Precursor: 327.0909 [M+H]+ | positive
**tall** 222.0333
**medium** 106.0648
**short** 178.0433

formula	C16H14N4O2S
precursor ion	C16H15N4O2S+
fragments	222.0333 C9H8N3O2S+, 106.0648 C7H8N+
smiles	Cc1nc(-c2ncccn2)sc1C(=O)OC(C)c1ccncc1
instrument	Orbitrap ID-X
collision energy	30% (normalized)
